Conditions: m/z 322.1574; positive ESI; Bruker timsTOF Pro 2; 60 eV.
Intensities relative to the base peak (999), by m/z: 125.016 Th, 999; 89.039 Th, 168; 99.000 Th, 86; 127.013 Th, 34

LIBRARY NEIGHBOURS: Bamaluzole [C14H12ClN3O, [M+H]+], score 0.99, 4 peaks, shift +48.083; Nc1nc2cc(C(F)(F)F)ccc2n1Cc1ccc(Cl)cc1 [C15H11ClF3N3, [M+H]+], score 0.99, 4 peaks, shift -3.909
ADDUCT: [M+H]+
NEUTRAL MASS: 321.1496
CANDIDATE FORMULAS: C18H24ClNO2 (+1.8 ppm), C14H17F2N7 (-3.8 ppm), C13H24ClF4NO (+5.8 ppm), C9H17F2N9O2 (+8.7 ppm); 35 CHNOPSFCl formulas within 10 ppm
FORMULA: C18H24ClNO2
FRAGMENTS: 125.016 C7H6Cl+; 89.039 C7H5+
DIAGNOSTIC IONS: 125.016 = chlorobenzyl
SMILES: O=C(O)CCCN(Cc1ccccc1Cl)CC1CC2CC2C1
